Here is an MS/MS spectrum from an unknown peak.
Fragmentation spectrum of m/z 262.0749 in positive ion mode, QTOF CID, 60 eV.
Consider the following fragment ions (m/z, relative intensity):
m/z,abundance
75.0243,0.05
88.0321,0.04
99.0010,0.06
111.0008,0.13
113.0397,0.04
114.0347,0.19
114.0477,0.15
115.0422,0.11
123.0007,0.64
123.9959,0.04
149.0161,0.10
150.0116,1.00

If [M+H]+ is correct, the neutral compound is 262.0749 - 1.0073 = 261.0676 Da.
Elemental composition C13H12ClN3O (+2.8 ppm, RDBE 9), picked from 27 formulas within 10 ppm.
MS2 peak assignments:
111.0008 C6H4Cl+, loss of C7H9N3O
75.0243 C6H3+, loss of C7H10ClN3O
Here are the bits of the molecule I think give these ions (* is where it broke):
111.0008 *c1ccc(Cl)cc1
75.0243 *c1ccc(*)cc1
Hit: 3-(4-chlorophenyl)-N-cyclopropyl-1H-pyrazole-5-carboxamide, C13H12ClN3O, O=C(NC1CC1)c1cc(-c2ccc(Cl)cc2)n[nH]1
